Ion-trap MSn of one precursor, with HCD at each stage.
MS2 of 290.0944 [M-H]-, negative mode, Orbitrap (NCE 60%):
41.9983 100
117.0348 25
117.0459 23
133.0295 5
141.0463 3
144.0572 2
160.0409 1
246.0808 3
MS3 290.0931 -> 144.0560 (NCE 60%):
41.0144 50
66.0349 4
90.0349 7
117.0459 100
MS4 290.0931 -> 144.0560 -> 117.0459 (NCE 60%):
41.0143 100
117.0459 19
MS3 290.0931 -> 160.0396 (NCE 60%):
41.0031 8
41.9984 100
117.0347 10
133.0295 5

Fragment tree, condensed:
C17H12N3O2- -(C9H6O2)-> C8H6N3- -(CHN)-> C7H5N2-
C17H12N3O2- -(C8H6N2)-> C9H6NO2-
- Give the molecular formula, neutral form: C17H13N3O2
- Structure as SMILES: O=C(NCc1nc2ccccc2[nH]1)c1coc2ccccc12
